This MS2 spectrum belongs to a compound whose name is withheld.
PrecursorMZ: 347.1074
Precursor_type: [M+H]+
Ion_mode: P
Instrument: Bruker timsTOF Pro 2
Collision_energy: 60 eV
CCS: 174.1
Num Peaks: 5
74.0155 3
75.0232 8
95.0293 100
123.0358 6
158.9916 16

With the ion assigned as [M+H]+, the free molecule has mass 347.1074 - 1.0073 = 346.1001.
Even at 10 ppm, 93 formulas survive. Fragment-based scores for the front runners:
C14H19FN2O5S +0.7 ppm, 100%
C13H17F2N4O3P -1.5 ppm, 100%
C10H18N8O2S2 +2.1 ppm, 100%
C15H15FN6OS -3.1 ppm, 100%
C17H18N2O4S +4.0 ppm, 100%
C14H19FN2O5S and C10H18N8O2S2 explain the fragments about equally well. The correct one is C14H19FN2O5S (+0.7 ppm, RDBE 6).
MS2 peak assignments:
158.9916 C6H4FO2S+, loss of C8H16N2O3
95.0293 C6H4F+, loss of C8H16N2O5S
75.0232 C6H3+, loss of C8H17FN2O5S
Annotated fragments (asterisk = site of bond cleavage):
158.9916 *S(=O)(=O)c1ccc(F)cc1
95.0293 *c1ccc(F)cc1
75.0232 *c1ccc(*)cc1
Identified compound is methyl 2-[3-(4-fluorobenzenesulfonamido)propanamido]-2-methylpropanoate; C14H19FN2O5S; COC(=O)C(C)(C)NC(=O)CCNS(=O)(=O)c1ccc(F)cc1
